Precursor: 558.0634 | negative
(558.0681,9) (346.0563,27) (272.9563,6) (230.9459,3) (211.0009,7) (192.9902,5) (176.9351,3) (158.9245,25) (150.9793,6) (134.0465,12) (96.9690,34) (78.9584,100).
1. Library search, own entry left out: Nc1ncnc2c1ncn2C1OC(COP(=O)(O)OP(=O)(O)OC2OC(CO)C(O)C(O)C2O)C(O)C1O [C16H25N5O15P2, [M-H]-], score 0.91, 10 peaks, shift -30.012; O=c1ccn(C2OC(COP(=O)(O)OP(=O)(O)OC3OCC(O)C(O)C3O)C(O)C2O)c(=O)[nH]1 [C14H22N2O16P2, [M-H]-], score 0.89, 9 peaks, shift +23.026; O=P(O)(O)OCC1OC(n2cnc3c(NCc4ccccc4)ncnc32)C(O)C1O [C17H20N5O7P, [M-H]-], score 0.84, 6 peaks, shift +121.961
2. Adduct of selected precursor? [M-H]-
3. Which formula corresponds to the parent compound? C15H23N5O14P2
4. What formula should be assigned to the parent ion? C15H22N5O14P2-
5. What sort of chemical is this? Nucleosides, nucleotides, and analogues > Purine nucleotides > Purine ribonucleotides
6. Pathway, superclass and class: Carbohydrates; Nucleosides
7. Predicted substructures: aldehyde; alcohol; phosphate; imidazole; pyrimidine
8. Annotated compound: Adenosine 5'-diphosphoribose
9. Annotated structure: Nc1ncnc2c1ncn2C1OC(COP(=O)(O)OP(=O)(O)OCC(O)C(O)C(O)C=O)C(O)C1O
10. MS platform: Orbitrap ID-X
11. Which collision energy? stepped or merged NCE 20/45/60
